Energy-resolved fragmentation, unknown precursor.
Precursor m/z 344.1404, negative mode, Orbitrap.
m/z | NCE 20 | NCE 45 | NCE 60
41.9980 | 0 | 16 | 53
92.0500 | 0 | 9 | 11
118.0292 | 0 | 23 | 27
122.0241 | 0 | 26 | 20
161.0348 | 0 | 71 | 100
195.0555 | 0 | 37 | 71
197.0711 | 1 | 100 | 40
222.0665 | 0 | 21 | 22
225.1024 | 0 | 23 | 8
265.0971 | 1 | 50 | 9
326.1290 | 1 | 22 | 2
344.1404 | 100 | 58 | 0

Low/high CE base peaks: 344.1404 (C21H18N3O2-) / 161.0348 (C8H5N2O2-).
{"adduct": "[M-H]-", "formula": "C21H19N3O2", "smiles": "CC(NC(=O)c1ccccc1NC(=O)c1cccnc1)c1ccccc1"}
